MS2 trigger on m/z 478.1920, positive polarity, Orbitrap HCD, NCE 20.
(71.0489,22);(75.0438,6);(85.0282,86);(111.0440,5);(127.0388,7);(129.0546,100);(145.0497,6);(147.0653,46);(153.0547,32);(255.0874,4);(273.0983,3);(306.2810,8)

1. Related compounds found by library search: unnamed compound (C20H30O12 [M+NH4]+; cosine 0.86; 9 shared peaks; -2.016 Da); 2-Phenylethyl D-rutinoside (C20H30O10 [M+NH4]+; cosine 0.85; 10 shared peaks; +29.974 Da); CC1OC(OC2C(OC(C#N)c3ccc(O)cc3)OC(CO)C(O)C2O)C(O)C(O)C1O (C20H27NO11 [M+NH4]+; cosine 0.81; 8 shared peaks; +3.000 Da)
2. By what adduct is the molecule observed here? [M+NH4]+
3. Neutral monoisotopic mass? 460.1581
4. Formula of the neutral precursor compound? C20H28O12
5. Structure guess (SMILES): COC(=O)c1ccccc1OC1OC(CO)C(O)C(O)C1OC1OC(C)C(O)C(O)C1O
